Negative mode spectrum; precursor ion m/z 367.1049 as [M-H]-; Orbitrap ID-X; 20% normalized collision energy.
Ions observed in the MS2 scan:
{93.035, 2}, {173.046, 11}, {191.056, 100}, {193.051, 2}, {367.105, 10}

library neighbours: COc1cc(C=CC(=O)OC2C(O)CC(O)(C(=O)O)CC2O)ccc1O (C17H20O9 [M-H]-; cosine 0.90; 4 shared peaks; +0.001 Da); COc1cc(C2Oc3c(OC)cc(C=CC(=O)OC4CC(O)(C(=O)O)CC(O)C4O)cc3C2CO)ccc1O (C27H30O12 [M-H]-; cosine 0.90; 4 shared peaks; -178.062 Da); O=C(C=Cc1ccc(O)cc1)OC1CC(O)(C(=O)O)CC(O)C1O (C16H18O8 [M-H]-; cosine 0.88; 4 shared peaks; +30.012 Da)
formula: C17H20O9
neutral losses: C10H8O3 (a feruloyl unit) to 191.056
np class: Shikimates and Phenylpropanoids; Phenylpropanoids (C6-C3)
groups: carboxylic acid; ester; phenol; alcohol; methoxy; benzene ring
smiles: C(=O)(C=Cc1ccc(O)c(OC)c1)OC1CC(O)(C(=O)O)CC(O)C1O
name: 3-Feruloylquinic acid
